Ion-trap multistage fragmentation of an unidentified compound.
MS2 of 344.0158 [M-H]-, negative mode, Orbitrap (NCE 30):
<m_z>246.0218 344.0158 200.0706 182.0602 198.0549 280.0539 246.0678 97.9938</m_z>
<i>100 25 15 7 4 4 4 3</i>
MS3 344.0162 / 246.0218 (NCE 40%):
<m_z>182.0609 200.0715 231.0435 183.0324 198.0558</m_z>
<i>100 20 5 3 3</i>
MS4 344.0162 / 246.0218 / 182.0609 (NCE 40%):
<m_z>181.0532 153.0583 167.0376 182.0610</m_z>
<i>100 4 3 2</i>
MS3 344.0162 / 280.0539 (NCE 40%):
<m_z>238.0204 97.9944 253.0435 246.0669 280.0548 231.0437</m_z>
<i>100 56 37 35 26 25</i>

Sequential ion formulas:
C15H10N3O3S2-, minus C3H2N2S gives C12H8NO3S-, minus O2S gives C12H8NO-
Formula: C15H11N3O3S2
Smiles: CN1C(=O)c2cccc3c(S(=O)(=O)Nc4nccs4)ccc1c23
